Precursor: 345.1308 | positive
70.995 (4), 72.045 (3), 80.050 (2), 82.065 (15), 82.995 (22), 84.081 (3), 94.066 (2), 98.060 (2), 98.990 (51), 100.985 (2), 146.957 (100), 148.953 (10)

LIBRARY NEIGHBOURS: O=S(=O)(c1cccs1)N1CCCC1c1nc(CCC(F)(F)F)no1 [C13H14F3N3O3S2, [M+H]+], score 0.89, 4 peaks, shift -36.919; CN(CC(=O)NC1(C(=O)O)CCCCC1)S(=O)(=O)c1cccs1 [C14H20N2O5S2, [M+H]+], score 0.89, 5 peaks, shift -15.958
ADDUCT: [M+H]+
NEUTRAL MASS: 344.1228
FORMULA: C15H24N2O3S2
FRAGMENTS: 146.957 C4H3O2S2+, 82.995 C4H3S+, 82.065 C5H8N+
RDBE: 5
SMILES: CCC(CC)NC(=O)C1CCN(S(=O)(=O)c2cccs2)CC1
INSTRUMENT: Bruker timsTOF Pro 2
COLLISION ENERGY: 60 eV
CCS: 177.3
